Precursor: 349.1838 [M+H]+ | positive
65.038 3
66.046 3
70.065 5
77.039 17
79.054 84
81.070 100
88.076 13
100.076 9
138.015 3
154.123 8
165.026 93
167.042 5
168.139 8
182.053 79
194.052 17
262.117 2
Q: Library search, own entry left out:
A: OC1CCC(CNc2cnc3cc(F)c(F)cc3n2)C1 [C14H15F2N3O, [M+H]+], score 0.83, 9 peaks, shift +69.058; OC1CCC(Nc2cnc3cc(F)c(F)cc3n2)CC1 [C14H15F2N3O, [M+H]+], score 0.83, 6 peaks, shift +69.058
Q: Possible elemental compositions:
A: C18H22F2N4O (+1.0 ppm), C18H25FN4S (-5.4 ppm), C12H24F4N4O3 (-5.5 ppm), C17H32O3S2 (-7.9 ppm); 45 CHNOPSFCl formulas within 10 ppm
Q: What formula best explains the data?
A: C18H22F2N4O
Q: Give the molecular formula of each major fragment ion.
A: 165.026 C8H3F2N2+, 81.070 C6H9+, 79.054 C6H7+
Q: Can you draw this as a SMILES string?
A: Fc1cc2ncnc(NCC3(N4CCOCC4)CCCC3)c2cc1F
Q: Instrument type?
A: Bruker timsTOF Pro 2
Q: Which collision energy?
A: 60 eV
Q: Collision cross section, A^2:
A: 177.6
